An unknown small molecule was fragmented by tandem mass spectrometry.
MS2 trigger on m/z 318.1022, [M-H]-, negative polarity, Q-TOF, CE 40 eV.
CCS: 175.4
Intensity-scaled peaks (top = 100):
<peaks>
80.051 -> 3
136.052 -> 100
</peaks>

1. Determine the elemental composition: C16H18ClN3O2
2. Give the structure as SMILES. Cc1n[nH]c(NC(=O)c2c(Cl)cccc2OCC2CC2)c1C
